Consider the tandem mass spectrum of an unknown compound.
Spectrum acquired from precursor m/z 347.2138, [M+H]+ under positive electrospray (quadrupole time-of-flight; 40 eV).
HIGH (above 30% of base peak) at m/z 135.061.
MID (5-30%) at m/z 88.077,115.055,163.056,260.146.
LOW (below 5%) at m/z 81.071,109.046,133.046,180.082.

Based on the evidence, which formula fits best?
C20H27FN2O2
2D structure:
C(NC(=O)C1(c2ccc(F)cc2)CC1)C1(N2CCOCC2)CCCC1
